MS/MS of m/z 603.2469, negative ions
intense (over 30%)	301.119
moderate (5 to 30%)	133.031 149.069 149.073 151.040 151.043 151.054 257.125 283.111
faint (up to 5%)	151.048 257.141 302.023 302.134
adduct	[2M-H]-
neutral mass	302.1267
formula	C16H18N2O4
smiles	CC(=O)Nc1ccc(NC(=O)C2CC=CCC2C(=O)O)cc1
instrument	Bruker timsTOF Pro 2
collision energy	20/40/60 eV combined
ccs	245.0
